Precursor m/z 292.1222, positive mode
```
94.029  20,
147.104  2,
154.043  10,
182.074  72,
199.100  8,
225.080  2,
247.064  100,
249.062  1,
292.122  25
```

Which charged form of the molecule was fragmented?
[M+H]+
How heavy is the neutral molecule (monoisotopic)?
291.1138
Give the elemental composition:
C15H18ClN3O
Interpreted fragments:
247.064 C13H12ClN2O+; 199.100 C10H16ClN2+; 182.074 C10H13ClN+; 154.043 C8H9ClN+; 94.029 C5H4NO+
Neutral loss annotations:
C2H7N (dimethylamine or ethylamine) to 247.064
Structure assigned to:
N-[1-(4-chlorophenyl)-2-(dimethylamino)ethyl]-1H-pyrrole-2-carboxamide
Structure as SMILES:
CN(C)CC(NC(=O)c1ccc[nH]1)c1ccc(Cl)cc1
Instrument:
Bruker timsTOF Pro 2
Collision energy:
20 eV
